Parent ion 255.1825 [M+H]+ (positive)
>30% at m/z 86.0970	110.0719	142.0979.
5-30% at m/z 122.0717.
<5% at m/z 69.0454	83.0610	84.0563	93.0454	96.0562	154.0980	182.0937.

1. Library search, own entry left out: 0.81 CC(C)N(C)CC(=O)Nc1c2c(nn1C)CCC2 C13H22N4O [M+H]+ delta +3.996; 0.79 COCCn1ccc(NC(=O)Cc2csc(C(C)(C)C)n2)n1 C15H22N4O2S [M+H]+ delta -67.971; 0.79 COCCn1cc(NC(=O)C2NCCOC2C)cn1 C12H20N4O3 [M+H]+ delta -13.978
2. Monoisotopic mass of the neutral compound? 254.1743
3. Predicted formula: C12H22N4O2
4. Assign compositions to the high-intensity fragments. 154.0980 C7H12N3O+, 142.0979 C6H12N3O+, 122.0717 C6H8N3+, 110.0719 C5H8N3+, 86.0970 C5H12N+, 84.0563 C3H6N3+, 83.0610 C4H7N2+
5. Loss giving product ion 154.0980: C5H11NO
6. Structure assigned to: N-[1-(2-methoxyethyl)-1H-pyrazol-3-yl]-2-[methyl(propan-2-yl)amino]acetamide
7. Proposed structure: COCCn1ccc(NC(=O)CN(C)C(C)C)n1
8. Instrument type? Bruker timsTOF Pro 2
9. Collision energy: 40 eV
